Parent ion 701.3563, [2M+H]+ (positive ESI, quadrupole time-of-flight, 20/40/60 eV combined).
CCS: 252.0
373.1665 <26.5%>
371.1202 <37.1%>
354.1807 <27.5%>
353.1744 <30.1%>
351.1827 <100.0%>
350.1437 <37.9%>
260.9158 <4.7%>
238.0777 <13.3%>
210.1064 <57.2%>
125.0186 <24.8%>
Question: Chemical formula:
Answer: C19H27ClN2O2
Question: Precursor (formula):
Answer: C38H55Cl2N4O4+
Question: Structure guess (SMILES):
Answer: O=C(NC1CCCOCC1)N(Cc1ccccc1Cl)C1CCCC1
